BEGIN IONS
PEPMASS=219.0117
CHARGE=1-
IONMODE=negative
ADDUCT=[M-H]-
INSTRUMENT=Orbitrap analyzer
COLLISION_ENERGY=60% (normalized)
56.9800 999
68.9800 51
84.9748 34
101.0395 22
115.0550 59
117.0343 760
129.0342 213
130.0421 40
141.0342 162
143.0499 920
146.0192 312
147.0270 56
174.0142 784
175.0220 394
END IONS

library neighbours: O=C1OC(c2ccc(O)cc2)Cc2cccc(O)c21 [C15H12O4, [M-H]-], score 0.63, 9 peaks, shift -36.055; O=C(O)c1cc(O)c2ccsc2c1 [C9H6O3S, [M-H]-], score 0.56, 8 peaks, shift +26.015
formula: C11H8O3S
precursor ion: C11H7O3S-
smiles: O=C(O)c1ccc(-c2ccc(O)cc2)s1
name: 5-(4-Hydroxyphenyl)thiophene-2-carboxylic Acid
